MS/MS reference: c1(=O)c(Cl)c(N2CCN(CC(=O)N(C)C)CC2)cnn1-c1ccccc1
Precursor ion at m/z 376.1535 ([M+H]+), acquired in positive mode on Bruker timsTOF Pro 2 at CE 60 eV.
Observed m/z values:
(77.0400 1000) C6H5+,
(82.0665 122) C5H8N+,
(92.0503 168) C6H6N+,
(97.0769 140) C5H9N2+,
(98.0846 126) C5H10N2+,
(105.0455 401) C6H5N2+,
(119.0372 262),
(145.0408 434),
(155.0137 235),
(224.0831 126),
(232.0277 402) C11H7ClN3O+,
(253.1088 332) C14H13N4O+,
(260.0584 375) C13H11ClN3O+,
(267.1248 137) C15H15N4O+,
(268.1334 521),
(288.0779 490)
CCS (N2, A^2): 199.7
